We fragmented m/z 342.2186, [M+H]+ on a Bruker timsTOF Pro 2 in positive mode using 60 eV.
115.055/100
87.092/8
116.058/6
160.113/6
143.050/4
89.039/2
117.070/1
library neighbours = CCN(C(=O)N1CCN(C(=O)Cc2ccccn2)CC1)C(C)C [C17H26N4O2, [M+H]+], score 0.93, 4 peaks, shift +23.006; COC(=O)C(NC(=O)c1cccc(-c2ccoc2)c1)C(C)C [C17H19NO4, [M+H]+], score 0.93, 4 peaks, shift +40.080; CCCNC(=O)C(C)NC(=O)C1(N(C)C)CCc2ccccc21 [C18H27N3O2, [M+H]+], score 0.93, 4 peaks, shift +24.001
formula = C20H27N3O2
precursor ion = C20H28N3O2+
fragments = 160.113 C11H14N+, 143.050 C10H7O+, 115.055 C9H7+, 87.092 C4H11N2+
groups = amide, tertiary amine, benzene ring, piperazine
smiles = CN(C)C1(C(=O)N2CCN(C(=O)C3CC3)CC2)CCc2ccccc21
